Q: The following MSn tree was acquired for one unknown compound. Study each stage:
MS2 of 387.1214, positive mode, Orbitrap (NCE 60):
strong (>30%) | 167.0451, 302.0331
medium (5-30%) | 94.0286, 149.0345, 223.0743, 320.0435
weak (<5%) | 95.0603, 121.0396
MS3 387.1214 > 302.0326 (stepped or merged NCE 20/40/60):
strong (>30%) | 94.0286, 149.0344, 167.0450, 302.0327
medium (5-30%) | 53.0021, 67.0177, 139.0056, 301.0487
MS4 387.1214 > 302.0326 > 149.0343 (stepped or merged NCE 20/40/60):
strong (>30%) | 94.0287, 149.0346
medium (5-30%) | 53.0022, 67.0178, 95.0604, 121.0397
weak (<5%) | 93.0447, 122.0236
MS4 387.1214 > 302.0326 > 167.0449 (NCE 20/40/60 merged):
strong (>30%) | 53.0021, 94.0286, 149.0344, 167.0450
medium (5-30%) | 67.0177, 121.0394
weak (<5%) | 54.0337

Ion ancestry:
C19H20ClN4O3+ -(C5H11N)-> C14H9ClN3O3+ -(C7H4ClNO)-> C7H5N2O2+
1. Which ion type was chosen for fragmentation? [M+H]+
2. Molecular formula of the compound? C19H19ClN4O3
3. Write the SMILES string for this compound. Cn1cc(C(=O)NC2CCCC2)c2[nH]c(=O)n(-c3ccc(Cl)cc3)c(=O)c21
